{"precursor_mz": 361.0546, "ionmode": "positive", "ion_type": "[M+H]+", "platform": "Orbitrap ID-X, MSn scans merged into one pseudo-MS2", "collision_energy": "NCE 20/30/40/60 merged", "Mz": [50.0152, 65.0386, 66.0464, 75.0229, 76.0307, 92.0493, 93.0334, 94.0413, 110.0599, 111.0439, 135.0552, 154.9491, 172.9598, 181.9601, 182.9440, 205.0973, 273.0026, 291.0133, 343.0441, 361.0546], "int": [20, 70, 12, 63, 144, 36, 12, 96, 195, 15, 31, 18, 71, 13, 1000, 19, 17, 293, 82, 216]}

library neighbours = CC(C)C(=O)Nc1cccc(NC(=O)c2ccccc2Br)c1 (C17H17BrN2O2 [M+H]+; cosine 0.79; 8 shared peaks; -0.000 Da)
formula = C17H17BrN2O2
groups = amide; benzene ring; aryl bromide
smiles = C(=O)(Nc1cccc(NC(=O)CCC)c1)c1ccccc1Br
